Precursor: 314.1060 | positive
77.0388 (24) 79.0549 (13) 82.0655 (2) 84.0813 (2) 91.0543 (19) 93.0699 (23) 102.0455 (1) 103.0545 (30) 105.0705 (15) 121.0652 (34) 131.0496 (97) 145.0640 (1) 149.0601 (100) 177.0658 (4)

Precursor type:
[M+H]+
Enter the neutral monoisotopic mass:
313.0984
Which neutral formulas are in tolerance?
C14H19NO5S (+1.1 ppm), C17H16ClN3O (+1.7 ppm), C15H12FN5O2 (+3.9 ppm), C10H18F2N3O4P (-5.0 ppm), C10H10F3N9 (-7.7 ppm); 46 CHNOPSFCl formulas within 10 ppm
Empirical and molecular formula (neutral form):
C14H19NO5S
Q: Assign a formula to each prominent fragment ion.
149.0601 C9H9O2+; 131.0496 C9H7O+; 121.0652 C8H9O+; 103.0545 C8H7+; 77.0388 C6H5+
Anyone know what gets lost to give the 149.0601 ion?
C5H11NO3S
Top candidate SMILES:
CCC1(O)CN(S(=O)(=O)c2cc(C(=O)O)c(C)cc2C)C1
Name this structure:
5-[(3-ethyl-3-hydroxyazetidin-1-yl)sulfonyl]-2,4-dimethylbenzoic acid
Instrument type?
Bruker timsTOF Pro 2
CE:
40 eV
CCS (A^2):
170.7
